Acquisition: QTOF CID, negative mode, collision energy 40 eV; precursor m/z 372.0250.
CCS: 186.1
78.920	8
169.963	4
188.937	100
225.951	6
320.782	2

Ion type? [M-H]-. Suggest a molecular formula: C15H17BrFNO4. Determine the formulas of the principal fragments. 225.951 C8H5BrNO2-; 188.937 C6H3BrFO-; 78.920 Br-. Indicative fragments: 78.920 = bromide. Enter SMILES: O=C(COc1ccc(Br)cc1F)NC1CCC(C(=O)O)CC1.
